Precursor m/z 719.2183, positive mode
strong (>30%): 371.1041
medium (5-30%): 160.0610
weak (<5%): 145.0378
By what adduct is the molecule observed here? [2M+Na]+
Identify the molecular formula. C17H20N2O4S
Annotated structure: S(=O)(=O)(Nc1nc(C)ccc1OC)c1ccc2c(c1)CC(C)(C)O2
What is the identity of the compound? N-(3-methoxy-6-methylpyridin-2-yl)-2,2-dimethyl-2,3-dihydro-1-benzofuran-5-sulfonamide
Instrument: Bruker timsTOF Pro 2
Which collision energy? 20/40/60 eV combined
CCS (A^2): 268.9
